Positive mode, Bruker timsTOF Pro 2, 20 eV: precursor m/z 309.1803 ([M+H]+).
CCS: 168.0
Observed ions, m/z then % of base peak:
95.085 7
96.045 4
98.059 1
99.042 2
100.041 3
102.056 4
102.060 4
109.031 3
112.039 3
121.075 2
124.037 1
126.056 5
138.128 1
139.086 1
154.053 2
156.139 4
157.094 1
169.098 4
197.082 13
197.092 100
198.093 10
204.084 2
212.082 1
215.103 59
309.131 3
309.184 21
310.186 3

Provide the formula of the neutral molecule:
C16H24N2O4
Best-matching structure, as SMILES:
Cc1cc(COCC(=O)N2CCOCC23CCCCC3)no1
